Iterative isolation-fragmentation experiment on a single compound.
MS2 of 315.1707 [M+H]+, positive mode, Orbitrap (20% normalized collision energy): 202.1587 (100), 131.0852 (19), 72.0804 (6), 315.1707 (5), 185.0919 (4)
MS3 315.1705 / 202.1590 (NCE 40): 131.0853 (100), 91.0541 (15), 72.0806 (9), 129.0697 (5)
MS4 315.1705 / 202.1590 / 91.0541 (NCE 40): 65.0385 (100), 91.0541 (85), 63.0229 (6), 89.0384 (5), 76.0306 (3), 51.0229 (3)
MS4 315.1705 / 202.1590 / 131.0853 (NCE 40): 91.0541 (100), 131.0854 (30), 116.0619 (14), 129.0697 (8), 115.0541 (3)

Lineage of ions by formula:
C18H23N2O3+, minus C4H3NO3 gives C14H20N+, minus C7H13N gives C7H7+
C18H23N2O3+, minus C4H3NO3 gives C14H20N+, minus C4H9N gives C10H11+
formula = C18H22N2O3
smiles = CCCN(Cc1nc(C(=O)O)co1)C1CCc2ccccc2C1
